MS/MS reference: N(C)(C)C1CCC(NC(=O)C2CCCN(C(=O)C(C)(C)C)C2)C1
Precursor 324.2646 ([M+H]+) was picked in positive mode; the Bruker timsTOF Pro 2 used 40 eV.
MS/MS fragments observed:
112.1130, 100% / 324.2655, 58% / 240.2079, 21% / 196.1340, 19% / 195.1501, 13% / 168.1393, 13% / 112.0770, 12% / 129.1034, 11%
CCS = 180.2
